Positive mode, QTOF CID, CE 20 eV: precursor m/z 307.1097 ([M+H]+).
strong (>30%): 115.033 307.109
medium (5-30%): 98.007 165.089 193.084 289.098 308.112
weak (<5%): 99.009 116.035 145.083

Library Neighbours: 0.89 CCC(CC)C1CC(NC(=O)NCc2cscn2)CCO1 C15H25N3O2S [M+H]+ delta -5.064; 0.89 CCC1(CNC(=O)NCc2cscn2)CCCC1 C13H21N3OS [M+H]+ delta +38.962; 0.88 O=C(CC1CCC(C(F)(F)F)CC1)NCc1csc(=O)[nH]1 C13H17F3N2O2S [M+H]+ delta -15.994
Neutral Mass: 306.1014
Formula: C13H17F3N2OS
Fragments: 289.098 C13H16F3N2S+; 193.084 C9H12F3O+; 165.089 C8H12F3+
Smiles: C(F)(F)(F)C1CCC(CC(=O)NCc2cscn2)CC1
